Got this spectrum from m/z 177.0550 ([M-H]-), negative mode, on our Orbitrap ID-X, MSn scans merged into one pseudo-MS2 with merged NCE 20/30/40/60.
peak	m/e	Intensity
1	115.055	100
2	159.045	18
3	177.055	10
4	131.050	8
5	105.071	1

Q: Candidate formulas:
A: C5H11ClN4O (+0.8 ppm), C8H12F2S (-2.8 ppm), C10H10O3 (-4.0 ppm)
Q: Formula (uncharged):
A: C10H10O3
Q: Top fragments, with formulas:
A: 159.045 C10H7O2-; 131.050 C9H7O-; 115.055 C9H7-
Q: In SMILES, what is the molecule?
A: O=C(O)C1(O)Cc2ccccc2C1
